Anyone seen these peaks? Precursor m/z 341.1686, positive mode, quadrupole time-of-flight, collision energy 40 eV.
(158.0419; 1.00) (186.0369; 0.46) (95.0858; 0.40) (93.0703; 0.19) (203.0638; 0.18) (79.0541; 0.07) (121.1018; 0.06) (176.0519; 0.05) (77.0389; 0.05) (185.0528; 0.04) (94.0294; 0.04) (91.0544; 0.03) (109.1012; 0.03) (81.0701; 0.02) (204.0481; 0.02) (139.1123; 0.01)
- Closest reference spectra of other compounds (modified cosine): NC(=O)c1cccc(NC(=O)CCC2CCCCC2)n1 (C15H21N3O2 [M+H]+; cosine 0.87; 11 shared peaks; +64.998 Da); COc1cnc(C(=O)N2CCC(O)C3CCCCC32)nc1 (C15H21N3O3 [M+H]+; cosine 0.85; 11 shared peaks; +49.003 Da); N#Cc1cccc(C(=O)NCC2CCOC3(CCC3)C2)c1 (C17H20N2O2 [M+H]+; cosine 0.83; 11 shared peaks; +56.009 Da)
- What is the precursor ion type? [M+H]+
- Possible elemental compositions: C16H27ClF2O3 (-1.0 ppm), C15H19F3N6 (-3.0 ppm), C17H22F2N2O3 (+4.3 ppm), C22H25ClO (+5.7 ppm), C13H29N2O4PS (+8.1 ppm); 46 CHNOPSFCl formulas within 10 ppm
- Neutral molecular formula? C17H22F2N2O3
- Annotated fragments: 203.0638 C8H9F2N2O2+; 186.0369 C8H6F2NO2+; 158.0419 C7H6F2NO+; 95.0858 C7H11+; 93.0703 C7H9+
- Structure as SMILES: O=C(NC1CCCC12CCOCC2)c1cccc(OCC(F)F)n1
- Can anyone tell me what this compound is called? 6-(2,2-difluoroethoxy)-N-{8-oxaspiro[4.5]decan-1-yl}pyridine-2-carboxamide
